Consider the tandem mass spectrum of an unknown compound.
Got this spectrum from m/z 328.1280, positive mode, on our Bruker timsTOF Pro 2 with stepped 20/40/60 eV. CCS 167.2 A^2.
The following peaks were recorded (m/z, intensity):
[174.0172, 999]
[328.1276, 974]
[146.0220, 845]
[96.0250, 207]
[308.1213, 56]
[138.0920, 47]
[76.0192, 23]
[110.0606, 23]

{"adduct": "[M+H]+", "formula": "C15H16F3N3O2", "smiles": "CN1CC2C(CCCN2C(=O)c2cccnc2C(F)(F)F)C1=O"}
